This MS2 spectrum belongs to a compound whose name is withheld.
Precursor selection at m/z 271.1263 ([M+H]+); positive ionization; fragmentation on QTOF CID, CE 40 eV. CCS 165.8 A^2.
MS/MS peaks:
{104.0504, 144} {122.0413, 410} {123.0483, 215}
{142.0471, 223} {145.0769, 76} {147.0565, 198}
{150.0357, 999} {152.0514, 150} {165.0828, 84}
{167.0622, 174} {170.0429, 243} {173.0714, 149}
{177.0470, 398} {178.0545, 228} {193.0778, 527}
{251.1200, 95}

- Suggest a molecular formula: C13H16F2N2O2
- Output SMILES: CC1(O)CC(NC(=O)c2ccc(C(C)(F)F)nc2)C1
- Proper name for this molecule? 6-(1,1-difluoroethyl)-N-[(1r,3s)-3-hydroxy-3-methylcyclobutyl]pyridine-3-carboxamide
